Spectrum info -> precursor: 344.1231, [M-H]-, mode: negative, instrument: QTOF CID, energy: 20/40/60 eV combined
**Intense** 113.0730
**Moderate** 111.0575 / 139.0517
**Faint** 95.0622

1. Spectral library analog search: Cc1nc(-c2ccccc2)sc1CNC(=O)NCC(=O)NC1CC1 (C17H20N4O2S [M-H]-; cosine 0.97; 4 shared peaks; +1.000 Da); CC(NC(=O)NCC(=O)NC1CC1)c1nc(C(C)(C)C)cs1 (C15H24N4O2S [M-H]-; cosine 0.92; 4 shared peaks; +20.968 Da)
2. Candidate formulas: C15H18F3N3O3 (+1.0 ppm), C12H28ClN3O2S2 (-2.2 ppm), C13H23N5O2S2 (+3.1 ppm), C13H26ClFNO4P (+9.2 ppm); 66 CHNOPSFCl formulas within 10 ppm
3. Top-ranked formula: C15H18F3N3O3
4. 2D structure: COc1ccc(CNC(=O)NCC(=O)NC2CC2)c(C(F)(F)F)c1
